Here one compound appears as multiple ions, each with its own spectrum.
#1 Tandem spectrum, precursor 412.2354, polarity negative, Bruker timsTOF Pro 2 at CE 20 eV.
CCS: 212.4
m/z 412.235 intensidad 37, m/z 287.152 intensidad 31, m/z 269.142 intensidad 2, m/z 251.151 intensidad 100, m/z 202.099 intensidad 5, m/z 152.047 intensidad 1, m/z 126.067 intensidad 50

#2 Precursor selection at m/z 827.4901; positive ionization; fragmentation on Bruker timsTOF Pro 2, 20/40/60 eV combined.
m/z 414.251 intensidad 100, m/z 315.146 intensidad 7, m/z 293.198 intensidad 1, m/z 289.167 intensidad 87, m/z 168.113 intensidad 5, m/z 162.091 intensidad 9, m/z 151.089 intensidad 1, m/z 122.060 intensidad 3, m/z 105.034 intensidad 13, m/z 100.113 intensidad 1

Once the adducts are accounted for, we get 413.2427 from 412.2354 as [M-H]-, 413.2414 from 827.4901 as [2M+H]+.
Best-fit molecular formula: C22H31N5O3. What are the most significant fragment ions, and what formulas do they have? from the [2M+H]+ precursor, 414.251 C22H32N5O3+; 315.146 C16H19N4O3+; 289.167 C15H21N4O2+; 162.091 C10H12NO+; 105.034 C7H5O+. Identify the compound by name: N-[2-(5-{3-[(cyclohexylcarbamoyl)amino]propyl}-1,2,4-oxadiazol-3-yl)propan-2-yl]benzamide. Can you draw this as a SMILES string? CC(C)(NC(=O)c1ccccc1)c1noc(CCCNC(=O)NC2CCCCC2)n1.
